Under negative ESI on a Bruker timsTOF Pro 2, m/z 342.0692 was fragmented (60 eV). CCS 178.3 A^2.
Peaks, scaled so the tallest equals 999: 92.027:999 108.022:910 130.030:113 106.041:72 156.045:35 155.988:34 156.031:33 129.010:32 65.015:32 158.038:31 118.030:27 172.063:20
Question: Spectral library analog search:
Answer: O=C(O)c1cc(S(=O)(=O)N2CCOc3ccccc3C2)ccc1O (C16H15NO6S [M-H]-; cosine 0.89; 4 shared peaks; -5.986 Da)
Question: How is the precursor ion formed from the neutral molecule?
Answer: [M-H]-
Question: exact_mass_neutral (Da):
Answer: 343.0757
Question: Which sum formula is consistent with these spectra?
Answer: C14H18ClN3O3S
Question: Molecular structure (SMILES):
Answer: c1cc(S(=O)(=O)Nc2c(Cl)c(C)nn2C)ccc1OC(C)C
